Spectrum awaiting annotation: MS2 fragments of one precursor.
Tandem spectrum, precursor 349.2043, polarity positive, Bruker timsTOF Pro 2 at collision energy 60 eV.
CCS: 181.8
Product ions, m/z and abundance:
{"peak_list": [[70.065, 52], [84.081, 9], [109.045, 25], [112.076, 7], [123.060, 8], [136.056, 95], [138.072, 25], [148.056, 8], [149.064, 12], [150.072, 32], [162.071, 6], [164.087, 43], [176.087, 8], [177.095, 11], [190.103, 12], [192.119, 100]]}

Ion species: [M+H]+
Give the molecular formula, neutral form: C18H25FN4O2
SMILES: C1CC(C(=O)NC2CCCN(c3cc(C)ccc3F)C2)N(C(N)=O)C1
